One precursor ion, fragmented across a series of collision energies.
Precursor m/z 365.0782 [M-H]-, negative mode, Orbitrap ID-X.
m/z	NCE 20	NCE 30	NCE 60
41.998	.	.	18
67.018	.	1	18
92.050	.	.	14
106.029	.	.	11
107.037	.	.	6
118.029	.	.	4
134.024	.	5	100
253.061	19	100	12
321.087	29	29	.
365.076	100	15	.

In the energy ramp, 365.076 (C19H13N2O6-) starts as the base peak and 134.024 (C7H4NO2-) ends as it.
Write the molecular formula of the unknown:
C19H14N2O6
Chemical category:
Benzenoids > Benzene and substituted derivatives > Anilides
Molecular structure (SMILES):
O=C(Nc1ccc(O)c(C(=O)O)c1)c1cccc(NC(=O)c2ccco2)c1
